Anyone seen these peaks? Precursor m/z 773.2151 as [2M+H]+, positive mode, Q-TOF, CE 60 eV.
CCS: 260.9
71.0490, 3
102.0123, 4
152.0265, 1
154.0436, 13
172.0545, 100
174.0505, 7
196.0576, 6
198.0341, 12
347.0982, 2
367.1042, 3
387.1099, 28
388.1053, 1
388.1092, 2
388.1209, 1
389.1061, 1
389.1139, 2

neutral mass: 386.1024
formula: C16H17F3N4O2S
smiles: n1nc(NC(=O)NCCc2ccc(C(F)(F)F)cc2)sc1C1CCCO1
